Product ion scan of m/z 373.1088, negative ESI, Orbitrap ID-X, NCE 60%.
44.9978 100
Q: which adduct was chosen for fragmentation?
[M+Cl]-
MolecularFormula:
C17H23ClN2O3
Resolved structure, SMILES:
CC(C)N(C(=O)COc1ccc(Cl)cc1C(N)=O)C1CCCC1
